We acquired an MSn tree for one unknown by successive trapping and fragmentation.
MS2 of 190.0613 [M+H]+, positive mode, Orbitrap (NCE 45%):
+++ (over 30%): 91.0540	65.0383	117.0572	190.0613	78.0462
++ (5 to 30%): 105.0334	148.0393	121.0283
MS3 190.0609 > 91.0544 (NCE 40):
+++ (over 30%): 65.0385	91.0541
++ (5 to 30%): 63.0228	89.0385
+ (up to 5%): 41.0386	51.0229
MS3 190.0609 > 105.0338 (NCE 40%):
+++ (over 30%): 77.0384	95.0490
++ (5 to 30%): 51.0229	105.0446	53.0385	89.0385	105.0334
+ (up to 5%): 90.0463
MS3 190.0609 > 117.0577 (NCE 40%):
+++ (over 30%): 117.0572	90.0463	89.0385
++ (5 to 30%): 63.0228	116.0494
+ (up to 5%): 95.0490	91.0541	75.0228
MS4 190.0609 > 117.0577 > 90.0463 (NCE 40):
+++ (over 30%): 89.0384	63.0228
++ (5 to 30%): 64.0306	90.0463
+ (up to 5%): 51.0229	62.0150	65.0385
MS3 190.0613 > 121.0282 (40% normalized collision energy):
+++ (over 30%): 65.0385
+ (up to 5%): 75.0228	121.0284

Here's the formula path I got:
C9H8N3O2+ -(C2H3N3O)-> C7H5O+
C9H8N3O2+ -(C2H3N3)-> C7H5O2+
{"formula": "C9H7N3O2", "smiles": "O=C(O)c1cccc(-n2ccnn2)c1"}
